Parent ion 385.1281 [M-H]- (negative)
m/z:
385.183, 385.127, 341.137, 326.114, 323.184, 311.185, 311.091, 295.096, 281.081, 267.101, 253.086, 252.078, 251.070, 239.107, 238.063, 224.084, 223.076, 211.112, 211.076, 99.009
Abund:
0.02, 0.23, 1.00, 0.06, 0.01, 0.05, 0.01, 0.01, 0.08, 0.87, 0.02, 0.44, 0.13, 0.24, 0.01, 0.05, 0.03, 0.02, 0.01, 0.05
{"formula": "C21H22O7", "fragments": "341.137 C20H21O5-, 326.114 C19H18O5-, 281.081 C17H13O4-, 267.101 C17H15O3-, 252.078 C16H12O3-, 251.070 C16H11O3-, 239.107 C16H15O2-, 224.084 C15H12O2-", "neutral_losses": "CO2 (carbon dioxide) to 341.137", "smiles": "C1(=O)C2=C(C(O)CC3(C)C(=O)CCC23)C2(C)c3c(coc31)C(=O)OC2COC", "instrument": "Orbitrap ID-X", "collision_energy": "stepped or merged NCE 20/30/60"}
